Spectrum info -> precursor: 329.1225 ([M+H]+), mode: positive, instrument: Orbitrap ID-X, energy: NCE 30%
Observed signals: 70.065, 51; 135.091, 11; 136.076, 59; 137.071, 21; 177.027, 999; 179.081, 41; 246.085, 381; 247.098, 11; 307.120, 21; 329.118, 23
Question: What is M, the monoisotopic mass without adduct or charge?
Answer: 328.1147
Question: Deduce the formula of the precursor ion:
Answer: C14H16F3N4O2+
Question: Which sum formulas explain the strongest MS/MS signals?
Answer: 246.085 C10H11F3N3O+; 179.081 C9H11N2O2+; 177.027 C6H4F3N2O+; 136.076 C8H10NO+; 70.065 C4H8N+
Question: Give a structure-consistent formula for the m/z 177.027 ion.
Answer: C6H4F3N2O+
Question: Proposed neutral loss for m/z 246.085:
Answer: C4H5NO
Question: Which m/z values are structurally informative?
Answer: 70.065 = pyrrolinium (proline/pyrrolidine immonium)
Question: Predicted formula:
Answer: C14H15F3N4O2
Question: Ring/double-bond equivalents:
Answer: 8
Question: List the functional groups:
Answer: amide; pyrrolidine; pyrazole; trifluoromethyl
Question: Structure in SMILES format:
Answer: Cc1cc(C2CCCN2C(=O)c2cc(C(F)(F)F)nn2C)no1
Question: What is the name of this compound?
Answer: 5-METHYL-3-{1-[1-METHYL-3-(TRIFLUOROMETHYL)-1H-PYRAZOLE-5-CARBONYL]PYRROLIDIN-2-YL}-1,2-OXAZOLE
